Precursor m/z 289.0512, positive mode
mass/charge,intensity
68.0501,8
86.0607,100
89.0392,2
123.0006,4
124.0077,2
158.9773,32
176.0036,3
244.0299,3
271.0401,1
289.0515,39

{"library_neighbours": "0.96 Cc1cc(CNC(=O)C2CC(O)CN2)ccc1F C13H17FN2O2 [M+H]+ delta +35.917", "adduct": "[M+H]+", "formula": "C12H14Cl2N2O2", "smiles": "O=C(NCc1ccc(Cl)cc1Cl)C1CC(O)CN1", "instrument": "Bruker timsTOF Pro 2", "collision_energy": "stepped 20/40/60 eV", "ccs": "168.0"}
